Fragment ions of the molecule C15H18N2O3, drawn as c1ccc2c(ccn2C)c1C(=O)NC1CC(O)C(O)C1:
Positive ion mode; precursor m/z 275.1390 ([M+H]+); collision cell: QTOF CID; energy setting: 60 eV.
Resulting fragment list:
(77.0391,0.37)(C6H5+) (89.0391,0.05) (90.0471,0.10) (91.0547,0.42) (102.0471,0.05) (103.0546,0.53) (117.0578,1.00)(C8H7N+) (128.0501,0.13)(C9H6N+) (130.0656,0.80)(C9H8N+) (132.0813,0.22)(C9H10N+) (142.0529,0.03)(C9H6N2+) (158.0596,0.07)(C10H8NO+)
